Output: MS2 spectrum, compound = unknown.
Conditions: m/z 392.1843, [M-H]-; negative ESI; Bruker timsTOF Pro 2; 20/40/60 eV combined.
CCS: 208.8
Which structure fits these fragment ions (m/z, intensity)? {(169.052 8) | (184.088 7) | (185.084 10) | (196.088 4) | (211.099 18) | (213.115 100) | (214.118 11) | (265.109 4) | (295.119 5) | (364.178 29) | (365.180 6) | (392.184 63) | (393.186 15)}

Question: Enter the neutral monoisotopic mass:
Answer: 393.1913
Question: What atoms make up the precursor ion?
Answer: C20H22N7O2-
Question: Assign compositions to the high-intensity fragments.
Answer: 213.115 C12H13N4-; 211.099 C12H11N4-; 185.084 C10H9N4-; 184.088 C11H10N3-; 169.052 C9H5N4-
Question: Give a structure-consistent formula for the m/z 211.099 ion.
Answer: C12H11N4-
Question: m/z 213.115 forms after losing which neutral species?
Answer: C8H9N3O2
Question: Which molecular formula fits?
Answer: C20H23N7O2
Question: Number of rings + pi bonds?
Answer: 13
Question: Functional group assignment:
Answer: amide, benzene ring, pyrrolidine
Question: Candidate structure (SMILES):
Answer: c1ccccc1-c1n[nH]c(C2CCCN2C(=O)c2cn(CC3(C)COC3)nn2)n1
Question: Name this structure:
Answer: 5-(1-{1-[(3-methyloxetan-3-yl)methyl]-1H-1,2,3-triazole-4-carbonyl}pyrrolidin-2-yl)-3-phenyl-1H-1,2,4-triazole
